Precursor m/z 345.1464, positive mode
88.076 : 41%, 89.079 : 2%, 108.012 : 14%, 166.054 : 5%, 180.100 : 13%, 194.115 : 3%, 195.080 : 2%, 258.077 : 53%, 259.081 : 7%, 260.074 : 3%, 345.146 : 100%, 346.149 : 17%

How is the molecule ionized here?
[M+H]+
Identify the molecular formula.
C13H23F3N2O3S
Precursor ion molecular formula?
C13H24F3N2O3S+
Product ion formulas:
258.077 C9H15F3NO2S+, 194.115 C9H15F3N+, 180.100 C8H13F3N+, 166.054 C5H12NO3S+, 108.012 C2H6NO2S+, 88.076 C4H10NO+
SMILES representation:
O=S(=O)(CCNC1CCC(C(F)(F)F)CC1)N1CCOCC1
What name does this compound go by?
N-[2-(morpholine-4-sulfonyl)ethyl]-4-(trifluoromethyl)cyclohexan-1-amine
Which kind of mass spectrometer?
Bruker timsTOF Pro 2
Collision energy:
20 eV
Collision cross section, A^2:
177.9
